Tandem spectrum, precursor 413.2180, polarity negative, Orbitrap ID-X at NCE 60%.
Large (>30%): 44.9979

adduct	[M+HCOO]-
neutral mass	368.2199
formula	C20H32O6
precursor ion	C21H33O8-
np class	Terpenoids / Diterpenoids / Grayanotoxane diterpenoids
smiles	CC1(O)CC23CC(O)C4(O)C(C5OC5C4(C)C)C(C)(O)C2CCC1C3O
name	Rhodojaponin III
